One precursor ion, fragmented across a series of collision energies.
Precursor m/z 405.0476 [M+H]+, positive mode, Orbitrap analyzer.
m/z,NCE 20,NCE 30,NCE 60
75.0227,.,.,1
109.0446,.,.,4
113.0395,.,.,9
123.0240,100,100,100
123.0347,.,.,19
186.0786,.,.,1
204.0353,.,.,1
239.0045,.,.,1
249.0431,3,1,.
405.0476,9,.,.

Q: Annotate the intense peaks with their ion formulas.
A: 123.0240 C7H4FO+
Q: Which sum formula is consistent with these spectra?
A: C19H14ClFN2O3S
Q: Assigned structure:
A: COc1ccc(-n2ccnc(SCC(=O)c3ccc(F)cc3)c2=O)cc1Cl
